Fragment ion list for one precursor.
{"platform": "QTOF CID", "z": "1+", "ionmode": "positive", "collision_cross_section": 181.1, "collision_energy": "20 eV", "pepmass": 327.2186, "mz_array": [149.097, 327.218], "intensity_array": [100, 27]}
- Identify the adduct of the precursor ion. [M+H]+
- Give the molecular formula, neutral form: C19H26N4O
- Output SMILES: COc1c(C)cc(CNC2CCCN(c3cccnn3)C2)cc1C
